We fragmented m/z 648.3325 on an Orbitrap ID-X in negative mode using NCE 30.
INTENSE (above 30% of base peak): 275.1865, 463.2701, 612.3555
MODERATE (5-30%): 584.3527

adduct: [M+Cl]-
neutral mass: 613.3628
formula: C36H47N5O4
fragments: 612.3555 C36H46N5O4-; 463.2701 C27H35N4O3-; 275.1865 C15H23N4O-
class: Amino acids, peptides, and analogues
groups: amide, alcohol, tertiary amine, benzene ring, pyridine, piperazine
smiles: CC(C)(C)NC(=O)C1CN(Cc2cccnc2)CCN1CC(O)CC(Cc1ccccc1)C(=O)NC1c2ccccc2CC1O
name: indinavir
